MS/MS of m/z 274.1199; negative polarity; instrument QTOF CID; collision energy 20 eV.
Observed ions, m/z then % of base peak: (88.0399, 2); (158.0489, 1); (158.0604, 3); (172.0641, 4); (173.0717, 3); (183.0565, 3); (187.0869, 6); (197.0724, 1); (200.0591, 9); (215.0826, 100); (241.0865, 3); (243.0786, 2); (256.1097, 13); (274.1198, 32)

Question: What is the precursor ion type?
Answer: [M-H]-
Question: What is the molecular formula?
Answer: C14H17N3O3
Question: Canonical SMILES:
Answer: N(CC(O)C(=O)NC)c1ccnc2ccc(OC)cc12
Question: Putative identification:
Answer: 2-hydroxy-3-[(6-methoxyquinolin-4-yl)amino]-N-methylpropanamide
